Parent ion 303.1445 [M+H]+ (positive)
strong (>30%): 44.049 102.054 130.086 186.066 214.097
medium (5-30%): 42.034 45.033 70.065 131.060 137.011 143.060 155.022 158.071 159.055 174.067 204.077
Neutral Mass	302.1379
Candidate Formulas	C12H22ClF3N2O (-0.2 ppm), C15H26O2S2 (-0.7 ppm), C11H23FO8 (-1.6 ppm), C15H18N4O3 (-2.2 ppm); 16 CHNOPSFCl formulas within 5 ppm
Formula	C15H18N4O3
Fragments	214.097 C12H12N3O+; 204.077 C10H10N3O2+; 186.066 C10H8N3O+; 158.071 C9H8N3+; 130.086 C6H12NO2+; 102.054 C4H8NO2+; 45.033 C2H5O+; 44.049 C2H6N+
Smiles	COCC(=O)NCCCn1nc(-c2cccnc2)ccc1=O
Instrument	Orbitrap ID-X
Collision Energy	NCE 60
